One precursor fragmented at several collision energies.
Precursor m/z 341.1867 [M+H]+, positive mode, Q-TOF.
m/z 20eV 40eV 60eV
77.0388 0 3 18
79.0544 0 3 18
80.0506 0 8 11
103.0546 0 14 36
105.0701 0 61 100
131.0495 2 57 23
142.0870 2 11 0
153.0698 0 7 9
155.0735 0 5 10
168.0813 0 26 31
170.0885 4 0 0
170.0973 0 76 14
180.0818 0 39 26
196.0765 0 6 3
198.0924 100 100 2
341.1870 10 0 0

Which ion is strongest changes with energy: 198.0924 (C13H12NO+) at the low end, 105.0701 (C8H9+) at the high end.
Propose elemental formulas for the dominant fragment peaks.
198.0924 C13H12NO+, 180.0818 C13H10N+, 170.0973 C12H12N+, 168.0813 C12H10N+, 142.0870 C7H12NO2+, 105.0701 C8H9+, 103.0546 C8H7+, 80.0506 C5H6N+
Determine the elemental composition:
C20H24N2O3
Tentative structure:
COC(=O)C1CCN(C(=O)c2cccn2CCc2ccccc2)CC1
